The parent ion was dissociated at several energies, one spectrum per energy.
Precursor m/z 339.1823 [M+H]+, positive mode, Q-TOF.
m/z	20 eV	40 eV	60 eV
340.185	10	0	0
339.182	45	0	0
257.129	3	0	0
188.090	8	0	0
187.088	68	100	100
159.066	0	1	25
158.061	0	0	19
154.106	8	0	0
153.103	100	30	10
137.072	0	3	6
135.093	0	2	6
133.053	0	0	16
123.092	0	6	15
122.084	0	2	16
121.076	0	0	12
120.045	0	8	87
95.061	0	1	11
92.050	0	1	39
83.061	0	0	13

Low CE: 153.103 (C8H13N2O+) most intense. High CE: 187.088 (C11H11N2O+) most intense.
FRAGMENTS: 187.088 C11H11N2O+; 158.061 C10H8NO+; 153.103 C8H13N2O+; 123.092 C7H11N2+; 122.084 C7H10N2+; 121.076 C7H9N2+; 120.045 C7H6NO+; 95.061 C5H7N2+
FORMULA: C19H22N4O2
NAME: 2-cyclopropyl-N-{[(2R,3S)-2-(1-methyl-1H-pyrazol-5-yl)oxolan-3-yl]methyl}-1,3-benzoxazol-5-amine
SMILES: Cn1nccc1C1OCCC1CNc1ccc2oc(C3CC3)nc2c1
